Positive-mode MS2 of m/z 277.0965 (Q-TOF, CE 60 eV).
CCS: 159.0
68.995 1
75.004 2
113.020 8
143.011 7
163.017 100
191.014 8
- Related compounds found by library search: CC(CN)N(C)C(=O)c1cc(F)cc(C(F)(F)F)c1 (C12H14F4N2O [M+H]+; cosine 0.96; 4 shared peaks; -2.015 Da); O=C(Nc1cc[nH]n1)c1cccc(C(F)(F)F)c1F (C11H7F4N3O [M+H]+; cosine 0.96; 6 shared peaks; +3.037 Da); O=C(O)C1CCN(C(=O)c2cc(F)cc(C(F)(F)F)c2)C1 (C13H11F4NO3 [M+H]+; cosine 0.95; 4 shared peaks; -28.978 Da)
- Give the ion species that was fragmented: [M+H]+
- Give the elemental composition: C12H12F4N2O
- Interpreted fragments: 143.011 C7H2F3+
- What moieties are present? amide; primary amine; benzene ring; pyrrolidine; trifluoromethyl; aryl fluoride
- Putative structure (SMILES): NC1CCN(C(=O)c2ccc(F)c(C(F)(F)F)c2)C1
